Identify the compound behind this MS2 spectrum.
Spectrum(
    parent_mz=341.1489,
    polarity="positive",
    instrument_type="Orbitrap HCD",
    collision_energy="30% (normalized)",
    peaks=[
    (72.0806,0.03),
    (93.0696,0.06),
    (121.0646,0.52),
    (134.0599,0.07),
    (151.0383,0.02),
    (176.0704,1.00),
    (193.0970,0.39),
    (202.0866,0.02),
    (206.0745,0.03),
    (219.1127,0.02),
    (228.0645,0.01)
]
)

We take [M+H]+, so the intact neutral weighs 341.1489 - 1.0073 = 340.1416 Da.
Neutral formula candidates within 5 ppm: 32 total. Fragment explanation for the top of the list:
C14H21ClN6O2 +0.5 ppm, 98%
C13H21N6O3P +1.0 ppm, 98%
C19H20N2O4 -2.0 ppm, 98%
C12H17FN8O3 +2.5 ppm, 98%
Equal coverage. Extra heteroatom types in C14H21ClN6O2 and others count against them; C19H20N2O4 stands (-2.0 ppm, RDBE 11).
Given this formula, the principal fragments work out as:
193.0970 C10H13N2O2+, loss of C9H8O2
176.0704 C10H10NO2+, loss of C9H11NO2
134.0599 C8H8NO+, loss of C11H13NO3
121.0646 C8H9O+, loss of C11H12N2O3
93.0696 C7H9+, loss of C12H12N2O4
Give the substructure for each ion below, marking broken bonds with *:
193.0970 *NCc1ccc(-c2c(C)noc2C)o1
176.0704 *Cc1ccc(-c2c(C)noc2C)o1
121.0646 *C(C)Oc1ccccc1
The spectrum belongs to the C19H20N2O4 compound Cc1noc(C)c1-c1ccc(CNC(=O)C(C)Oc2ccccc2)o1.
